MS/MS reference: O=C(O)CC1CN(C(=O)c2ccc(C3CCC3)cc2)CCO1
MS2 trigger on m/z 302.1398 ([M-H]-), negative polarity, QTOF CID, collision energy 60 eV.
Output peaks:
ms2 = [
    (103.056, 718),
    (131.087, 999),
    (145.066, 30),
    (147.045, 101),
    (173.083, 25),
    (175.078, 22),
    (186.093, 36)
]
